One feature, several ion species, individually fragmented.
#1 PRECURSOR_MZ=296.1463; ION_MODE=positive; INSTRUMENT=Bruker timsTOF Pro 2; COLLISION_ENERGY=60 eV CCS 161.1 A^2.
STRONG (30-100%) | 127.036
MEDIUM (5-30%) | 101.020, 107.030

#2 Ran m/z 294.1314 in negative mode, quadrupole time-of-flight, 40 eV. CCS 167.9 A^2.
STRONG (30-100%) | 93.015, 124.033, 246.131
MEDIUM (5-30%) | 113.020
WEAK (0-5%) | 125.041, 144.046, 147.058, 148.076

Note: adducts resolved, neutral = 295.1390 from 296.1463 as [M+H]+; 295.1387 from 294.1314 as [M-H]-.
Determine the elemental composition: C16H19F2NO2. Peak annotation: from the [M-H]- precursor, 113.020 C6H3F2-. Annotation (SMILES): O=C(O)C1CC2CCCCC2N1Cc1ccc(F)cc1F. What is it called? 1-[(2,4-difluorophenyl)methyl]-octahydro-1H-indole-2-carboxylic acid.
